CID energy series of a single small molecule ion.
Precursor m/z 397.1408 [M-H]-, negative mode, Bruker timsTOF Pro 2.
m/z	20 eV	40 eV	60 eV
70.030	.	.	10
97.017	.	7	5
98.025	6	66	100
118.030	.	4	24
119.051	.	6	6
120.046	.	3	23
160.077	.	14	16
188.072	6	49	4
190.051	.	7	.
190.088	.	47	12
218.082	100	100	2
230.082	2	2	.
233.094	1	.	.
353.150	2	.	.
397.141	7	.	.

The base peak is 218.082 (C12H12NO3-) when the collision energy is low and 98.025 (C4H4NO2-) when it is high.
- Annotate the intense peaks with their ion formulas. 218.082 C12H12NO3-; 190.088 C11H12NO2-; 188.072 C11H10NO2-; 160.077 C10H10NO-; 120.046 C7H6NO-; 118.030 C7H4NO-; 98.025 C4H4NO2-; 70.030 C3H4NO-
- Which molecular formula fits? C21H22N2O6
- Report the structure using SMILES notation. COc1ccc(N2CC(C(=O)NCc3ccc(OC)c(C(=O)O)c3)CC2=O)cc1
- Exam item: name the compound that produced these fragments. 2-methoxy-5-({[1-(4-methoxyphenyl)-5-oxopyrrolidin-3-yl]formamido}methyl)benzoic acid
